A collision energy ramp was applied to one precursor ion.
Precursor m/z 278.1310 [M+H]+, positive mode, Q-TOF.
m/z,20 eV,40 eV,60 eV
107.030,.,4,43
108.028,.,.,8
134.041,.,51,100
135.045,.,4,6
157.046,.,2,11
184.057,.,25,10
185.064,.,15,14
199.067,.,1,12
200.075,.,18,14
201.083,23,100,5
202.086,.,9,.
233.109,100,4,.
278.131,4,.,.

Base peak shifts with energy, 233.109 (C13H14FN2O+) first, then 134.041 (C8H5FN+) at the top of the ramp.
Fragments: 233.109 C13H14FN2O+; 201.083 C12H10FN2+; 200.075 C12H9FN2+; 199.067 C12H8FN2+; 185.064 C12H8FN+; 184.057 C12H7FN+; 134.041 C8H5FN+; 107.030 C7H4F+
Formula: C14H16FN3O2
Smiles: COC1CC(C(N)=O)N(Cc2cc(F)ccc2C#N)C1
Name: (2S,4S)-1-[(2-cyano-5-fluorophenyl)methyl]-4-methoxypyrrolidine-2-carboxamide
